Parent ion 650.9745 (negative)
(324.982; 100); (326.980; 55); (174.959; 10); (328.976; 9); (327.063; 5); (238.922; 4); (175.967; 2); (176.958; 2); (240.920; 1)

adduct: [2M-H]-
formula: C10H12Cl2N2O4S
smiles: c1(Cl)cc(Cl)c(O)cc1NS(=O)(=O)N1CCOCC1
name: N-(2,4-dichloro-5-hydroxyphenyl)morpholine-4-sulfonamide
instrument: Bruker timsTOF Pro 2
collision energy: stepped 20/40/60 eV
ccs: 233.7
